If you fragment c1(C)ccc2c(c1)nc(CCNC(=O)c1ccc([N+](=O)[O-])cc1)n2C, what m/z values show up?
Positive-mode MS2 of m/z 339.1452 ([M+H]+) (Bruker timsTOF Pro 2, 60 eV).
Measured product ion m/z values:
>30%: 173.1079 [C11H13N2+] | 5-30%: 145.0766 [C9H9N2+] / 158.0840 [C10H10N2+] / 157.0764 [C10H9N2+] / 106.0651 [C7H8N+] / 132.0685 [C8H8N2+] / 133.0758 [C8H9N2+] / 117.0576 [C8H7N+] / 131.0607 [C8H7N2+] / 79.0542 [C6H7+] / 120.0811 [C8H10N+] / 77.0384 [C6H5+] / 91.0542 / 147.0919 [C9H11N2+] | <5%: 172.0995 [C11H12N2+] / 104.0258
CCS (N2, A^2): 186.6
